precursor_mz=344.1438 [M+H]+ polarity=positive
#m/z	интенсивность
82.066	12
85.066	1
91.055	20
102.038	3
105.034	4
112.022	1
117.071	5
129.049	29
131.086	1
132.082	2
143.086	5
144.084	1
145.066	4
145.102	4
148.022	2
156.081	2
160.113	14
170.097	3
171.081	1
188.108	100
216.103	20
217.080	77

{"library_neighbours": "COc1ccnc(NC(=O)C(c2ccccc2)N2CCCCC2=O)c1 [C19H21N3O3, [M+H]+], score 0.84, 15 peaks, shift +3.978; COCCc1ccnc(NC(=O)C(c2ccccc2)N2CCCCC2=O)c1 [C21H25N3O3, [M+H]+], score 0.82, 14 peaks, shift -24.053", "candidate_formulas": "C18H21N3O2S (+3.1 ppm), C23H21NS (-8.6 ppm), C10H20ClF2N7O2 (+8.8 ppm); 57 CHNOPSFCl formulas within 10 ppm", "formula": "C18H21N3O2S", "precursor_ion": "C18H22N3O2S+", "fragments": "217.080 C12H13N2S+, 216.103 C13H14NO2+, 188.108 C12H14NO+, 160.113 C11H14N+, 129.049 C5H9N2S+, 117.071 C9H9+, 91.055 C7H7+, 82.066 C5H8N+", "smiles": "CCc1ncsc1NC(=O)C(c1ccccc1)N1CCCCC1=O", "instrument": "Bruker timsTOF Pro 2", "collision_energy": "40 eV", "ccs": "182.2"}
